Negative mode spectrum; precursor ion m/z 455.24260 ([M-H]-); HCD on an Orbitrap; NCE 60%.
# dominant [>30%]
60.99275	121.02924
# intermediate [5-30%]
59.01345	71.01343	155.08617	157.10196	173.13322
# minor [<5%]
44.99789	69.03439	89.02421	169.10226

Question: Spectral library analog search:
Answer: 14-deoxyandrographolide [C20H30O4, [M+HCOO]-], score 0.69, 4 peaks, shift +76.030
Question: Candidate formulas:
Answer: C24H28N10 (+0.1 ppm), C20H41FN2O4S2 (+1.5 ppm), C25H35F3O4 (+2.5 ppm), C27H36O6 (-2.9 ppm); 60 CHNOPSFCl formulas within 5 ppm
Question: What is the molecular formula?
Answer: C27H36O6
Question: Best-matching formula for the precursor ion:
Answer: C27H35O6-
Question: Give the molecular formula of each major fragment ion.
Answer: 173.13322 C13H17-; 157.10196 C12H13-; 121.02924 C7H5O2-; 71.01343 C3H3O2-; 59.01345 C2H3O2-
Question: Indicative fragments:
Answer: 59.01345 = acetate or sugar cross-ring ion
Question: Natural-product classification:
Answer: Terpenoids; Diterpenoids; Labdane diterpenoids
Question: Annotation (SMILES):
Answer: C=C1C(O)C(OC(=O)c2ccccc2)C2C(C)(C(=O)O)CCCC2(C)C1CCC(C)=CCO
Question: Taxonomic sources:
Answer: Scoparia dulcis
